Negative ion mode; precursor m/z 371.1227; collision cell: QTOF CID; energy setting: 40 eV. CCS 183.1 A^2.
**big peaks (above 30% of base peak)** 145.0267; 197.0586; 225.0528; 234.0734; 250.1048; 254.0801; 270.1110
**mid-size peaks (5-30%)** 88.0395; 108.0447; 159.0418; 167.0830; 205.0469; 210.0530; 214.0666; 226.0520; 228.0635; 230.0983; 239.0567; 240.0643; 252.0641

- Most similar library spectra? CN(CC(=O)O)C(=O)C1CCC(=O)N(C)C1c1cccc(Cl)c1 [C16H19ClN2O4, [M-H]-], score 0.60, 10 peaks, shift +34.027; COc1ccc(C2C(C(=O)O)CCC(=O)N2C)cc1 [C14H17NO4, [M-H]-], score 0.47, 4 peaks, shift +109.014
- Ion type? [M-H]-
- Elemental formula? C17H19F3N2O4
- Annotated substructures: carboxylic acid, amide, lactam, benzene ring, trifluoromethyl
- Title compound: 2-(N-methyl-1-{1-methyl-6-oxo-2-[4-(trifluoromethyl)phenyl]piperidin-3-yl}formamido)acetic acid
- Identify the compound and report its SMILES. CN(CC(=O)O)C(=O)C1CCC(=O)N(C)C1c1ccc(C(F)(F)F)cc1
